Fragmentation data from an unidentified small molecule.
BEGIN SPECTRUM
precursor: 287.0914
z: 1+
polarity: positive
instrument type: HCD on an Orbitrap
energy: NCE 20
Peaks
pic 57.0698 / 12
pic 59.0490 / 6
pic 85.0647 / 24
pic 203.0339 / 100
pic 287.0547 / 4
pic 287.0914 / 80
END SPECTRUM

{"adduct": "[M+H]+", "neutral_mass": "286.0841", "formula": "C16H14O5", "name": "(+)-Oxypeucedanin", "smiles": "CC1(C)OC1COc1c2ccoc2cc2oc(=O)ccc12"}
